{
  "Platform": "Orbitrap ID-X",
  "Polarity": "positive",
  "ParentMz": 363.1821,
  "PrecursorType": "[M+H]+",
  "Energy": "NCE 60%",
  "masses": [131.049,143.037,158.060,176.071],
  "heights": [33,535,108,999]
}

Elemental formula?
C21H22N4O2
Structure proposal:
COc1nc(C(=O)N2CCN(c3cnccc3C)CC2)cc2ccccc12
